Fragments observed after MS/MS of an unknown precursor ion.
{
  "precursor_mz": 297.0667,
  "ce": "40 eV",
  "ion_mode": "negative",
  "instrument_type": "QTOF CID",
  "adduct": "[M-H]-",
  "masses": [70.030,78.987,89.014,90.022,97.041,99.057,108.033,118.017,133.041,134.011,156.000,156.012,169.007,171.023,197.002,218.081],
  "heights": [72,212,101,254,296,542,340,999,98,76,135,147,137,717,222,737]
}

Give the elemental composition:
C11H14N4O4S
Identify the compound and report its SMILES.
N1(C(=O)Nc2ccc(S(C)(=O)=O)nc2)CCNC(=O)C1
